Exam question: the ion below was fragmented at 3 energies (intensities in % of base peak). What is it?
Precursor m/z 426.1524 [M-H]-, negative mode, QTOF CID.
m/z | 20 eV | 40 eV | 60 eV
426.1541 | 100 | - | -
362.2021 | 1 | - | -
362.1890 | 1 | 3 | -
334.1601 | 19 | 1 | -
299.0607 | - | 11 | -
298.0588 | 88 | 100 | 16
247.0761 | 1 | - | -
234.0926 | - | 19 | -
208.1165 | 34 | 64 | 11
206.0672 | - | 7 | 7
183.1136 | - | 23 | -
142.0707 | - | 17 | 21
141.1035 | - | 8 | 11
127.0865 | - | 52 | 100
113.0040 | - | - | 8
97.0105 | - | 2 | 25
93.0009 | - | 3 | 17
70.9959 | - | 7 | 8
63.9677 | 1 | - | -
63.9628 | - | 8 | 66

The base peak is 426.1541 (C19H28N3O4S2-) when the collision energy is low and 127.0865 (C6H11N2O-) when it is high.
Fragment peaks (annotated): 298.0588 C13H16NO3S2-; 183.1136 C9H15N2O2-; 141.1035 C7H13N2O-; 127.0865 C6H11N2O-; 93.0009 C2H5O2S-; 63.9628 O2S-. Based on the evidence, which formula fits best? C19H29N3O4S2. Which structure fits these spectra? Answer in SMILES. CC(C(=O)N1CCN(C(C)=O)CC1)S(=O)(=O)Cc1csc(C2CCCCC2)n1.
